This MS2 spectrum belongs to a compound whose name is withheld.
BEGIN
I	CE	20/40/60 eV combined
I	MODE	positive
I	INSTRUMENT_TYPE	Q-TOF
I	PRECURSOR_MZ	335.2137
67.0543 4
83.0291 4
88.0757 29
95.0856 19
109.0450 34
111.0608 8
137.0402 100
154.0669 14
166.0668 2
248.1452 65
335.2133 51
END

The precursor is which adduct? [M+H]+. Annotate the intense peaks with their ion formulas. 248.1452 C15H19FNO+; 137.0402 C8H6FO+; 109.0450 C7H6F+. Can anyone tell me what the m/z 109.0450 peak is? C7H6F+. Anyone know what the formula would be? C19H27FN2O2. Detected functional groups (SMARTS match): amide; tertiary amine; benzene ring; morpholine; aryl fluoride. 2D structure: Cc1ccc(C(=O)NCC2(N3CCOCC3)CCCCC2)cc1F. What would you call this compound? 3-fluoro-4-methyl-N-{[1-(morpholin-4-yl)cyclohexyl]methyl}benzamide.
